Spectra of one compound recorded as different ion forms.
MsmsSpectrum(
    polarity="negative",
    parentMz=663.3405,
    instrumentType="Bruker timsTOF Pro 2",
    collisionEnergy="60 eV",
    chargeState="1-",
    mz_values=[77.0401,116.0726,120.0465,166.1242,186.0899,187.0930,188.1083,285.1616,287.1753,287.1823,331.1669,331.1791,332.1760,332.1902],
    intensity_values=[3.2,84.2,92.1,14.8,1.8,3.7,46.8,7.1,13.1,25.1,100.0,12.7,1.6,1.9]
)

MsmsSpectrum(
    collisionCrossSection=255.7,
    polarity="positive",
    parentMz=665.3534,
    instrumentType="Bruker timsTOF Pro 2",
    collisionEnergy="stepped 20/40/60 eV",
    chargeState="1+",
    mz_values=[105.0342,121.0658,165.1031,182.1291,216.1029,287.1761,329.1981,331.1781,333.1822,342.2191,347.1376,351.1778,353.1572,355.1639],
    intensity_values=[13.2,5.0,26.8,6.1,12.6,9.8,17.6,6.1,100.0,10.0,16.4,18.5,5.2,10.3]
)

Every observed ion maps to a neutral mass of 332.1739 from 663.3405 as [2M-H]-, 332.1731 from 665.3534 as [2M+H]+.
Question: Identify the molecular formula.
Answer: C18H24N2O4
Question: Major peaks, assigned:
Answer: from the [2M-H]- precursor, 331.1669 C18H23N2O4-; 188.1083 C12H14NO-; 166.1242 C10H16NO-; 120.0465 C7H6NO-; 116.0726 C5H10NO2-
Question: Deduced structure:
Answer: CC(C)C(NC(=O)C1CCN(C(=O)c2ccccc2)CC1)C(=O)O
